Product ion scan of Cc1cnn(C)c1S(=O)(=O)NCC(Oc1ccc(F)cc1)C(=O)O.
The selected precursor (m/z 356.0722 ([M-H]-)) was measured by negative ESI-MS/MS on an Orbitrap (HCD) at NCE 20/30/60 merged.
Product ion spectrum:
174.0334 (1.00) 77.9650 (0.34) 356.0718 (0.10) 200.0494 (0.08) 79.9807 (0.06)
